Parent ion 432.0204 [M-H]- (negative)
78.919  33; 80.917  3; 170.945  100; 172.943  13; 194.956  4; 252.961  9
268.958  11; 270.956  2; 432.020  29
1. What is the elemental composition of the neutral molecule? C18H16BrN3O5
2. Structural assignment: COc1ccc(-c2nonc2NC(=O)COc2ccc(Br)cc2)cc1OC
3. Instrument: Bruker timsTOF Pro 2
4. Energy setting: stepped 20/40/60 eV
5. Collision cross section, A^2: 187.3
